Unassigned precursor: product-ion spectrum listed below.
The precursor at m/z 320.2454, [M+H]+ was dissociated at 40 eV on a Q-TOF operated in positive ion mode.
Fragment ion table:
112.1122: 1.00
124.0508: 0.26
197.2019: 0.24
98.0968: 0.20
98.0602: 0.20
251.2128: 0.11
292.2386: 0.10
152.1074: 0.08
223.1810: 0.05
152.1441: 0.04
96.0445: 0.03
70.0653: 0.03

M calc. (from [M+H]+): 320.2454 - 1.0073 = 319.2381 Da
The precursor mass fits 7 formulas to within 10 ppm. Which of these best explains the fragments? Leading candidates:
C14H30FN5O2 -0.7 ppm, 78%
C15H34N3O2P -2.3 ppm, 73%
C17H29N5O +2.9 ppm, 100%
C17H29N5O is favoured by the fragmentation data (+2.9 ppm; RDBE 6).
Fragments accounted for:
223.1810 C13H23N2O+, loss of C4H7N3
197.2019 C12H25N2+, loss of C5H5N3O
152.1441 C10H18N+, loss of C7H12N4O
152.1074 C9H14NO+, loss of C8H16N4
124.0508 C5H6N3O+, loss of C12H24N2
112.1122 C7H14N+, loss of C10H16N4O
98.0968 C6H12N+, loss of C11H18N4O
98.0602 C5H8NO+, loss of C12H22N4
Fragment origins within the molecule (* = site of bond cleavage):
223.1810 *C(=O)N1CCCC(CN2CCC(C)CC2)C1
197.2019 *N1CCCC(CN2CCC(C)CC2)C1
124.0508 *C(=O)Cc1cnnn1C
112.1122 *CN1CCC(C)CC1
What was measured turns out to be CC1CCN(CC2CCCN(C(=O)Cc3cnnn3C)C2)CC1, i.e. C17H29N5O.
